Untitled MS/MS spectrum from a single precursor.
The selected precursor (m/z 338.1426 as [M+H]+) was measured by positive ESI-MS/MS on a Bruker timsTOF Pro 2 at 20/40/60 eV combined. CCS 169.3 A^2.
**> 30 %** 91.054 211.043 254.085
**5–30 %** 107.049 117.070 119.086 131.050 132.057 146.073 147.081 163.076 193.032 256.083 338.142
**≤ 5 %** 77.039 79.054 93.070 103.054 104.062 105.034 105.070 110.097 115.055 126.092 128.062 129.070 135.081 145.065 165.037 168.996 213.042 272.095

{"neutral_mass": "337.1348", "precursor_ion": "C17H24NO4S+", "fragments": "254.085 C12H16NO3S+, 211.043 C10H11O3S+, 91.054 C7H7+", "diagnostic_ions": "91.054 = benzyl/tropylium, 77.039 = phenyl", "formula": "C17H23NO4S", "rdbe": "7", "groups": "sulfonamide; benzene ring; morpholine", "name": "5-[(2,2-dimethyl-2,3-dihydro-1-benzofuran-7-yl)sulfonyl]-8-oxa-5-azaspiro[3.5]nonane", "smiles": "CC1(C)Cc2cccc(S(=O)(=O)N3CCOCC34CCC4)c2O1"}
